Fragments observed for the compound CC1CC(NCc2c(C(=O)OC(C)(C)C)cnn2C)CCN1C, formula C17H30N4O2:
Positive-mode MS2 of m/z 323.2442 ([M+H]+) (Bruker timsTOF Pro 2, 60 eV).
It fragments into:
69.0707 13 C5H9+
70.0656 3 C4H8N+
80.0374 4 C4H4N2+
84.0812 10 C5H10N+
95.0611 11 C5H7N2+
109.0405 4 C5H5N2O+
112.1126 100 C7H14N+
123.0566 5 C6H7N2O+
139.0506 8 C6H7N2O2+
Collision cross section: 180.7
